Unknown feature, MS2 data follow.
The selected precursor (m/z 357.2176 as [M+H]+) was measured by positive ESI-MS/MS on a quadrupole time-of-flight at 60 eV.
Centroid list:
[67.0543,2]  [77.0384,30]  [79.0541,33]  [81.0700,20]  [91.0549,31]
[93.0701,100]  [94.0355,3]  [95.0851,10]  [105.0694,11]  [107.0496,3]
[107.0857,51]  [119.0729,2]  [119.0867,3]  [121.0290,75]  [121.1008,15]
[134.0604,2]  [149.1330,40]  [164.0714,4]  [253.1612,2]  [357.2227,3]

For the [M+H]+ case the neutral comes to 357.2176 - 1.0073 = 356.2103 Da.
41 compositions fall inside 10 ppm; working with C21H28N2O3 (+0.9 ppm; RDBE 9).
Interpreting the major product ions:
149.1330 C11H17+, loss of C10H12N2O3
121.1008 C9H13+, loss of C12H16N2O3
121.0290 C7H5O2+, loss of C14H24N2O
107.0857 C8H11+, loss of C13H18N2O3
93.0701 C7H9+, loss of C14H20N2O3
91.0549 C7H7+, loss of C14H22N2O3
81.0700 C6H9+, loss of C15H20N2O3
79.0541 C6H7+, loss of C15H22N2O3
77.0384 C6H5+, loss of C15H24N2O3; phenyl
In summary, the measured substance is CN(CC12CC3CC(CC(C3)C1)C2)C(=O)c1ccc(OCC(N)=O)cc1, of composition C21H28N2O3.
